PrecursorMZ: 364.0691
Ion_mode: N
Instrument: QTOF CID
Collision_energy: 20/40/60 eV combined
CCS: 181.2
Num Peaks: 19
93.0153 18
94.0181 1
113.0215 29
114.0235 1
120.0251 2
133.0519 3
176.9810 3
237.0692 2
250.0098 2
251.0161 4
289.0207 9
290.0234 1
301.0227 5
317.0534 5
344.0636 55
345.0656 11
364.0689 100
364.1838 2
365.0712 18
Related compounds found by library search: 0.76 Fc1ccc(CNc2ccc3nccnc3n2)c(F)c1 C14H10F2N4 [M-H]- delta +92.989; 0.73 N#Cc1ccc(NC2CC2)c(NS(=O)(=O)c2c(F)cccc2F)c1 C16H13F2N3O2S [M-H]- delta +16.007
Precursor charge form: [M-H]-
Q: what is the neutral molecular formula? C15H13F2N5O2S
Looking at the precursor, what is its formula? C15H12F2N5O2S-
Fragment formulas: 344.0636 C15H11FN5O2S-; 317.0534 C14H10FN4O2S-; 113.0215 C6H3F2-
Which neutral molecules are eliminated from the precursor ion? FH (hydrogen fluoride) to 344.0636
Structure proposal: Cc1ccc(-n2nc(C)cc2NS(=O)(=O)c2ccc(F)cc2F)nn1
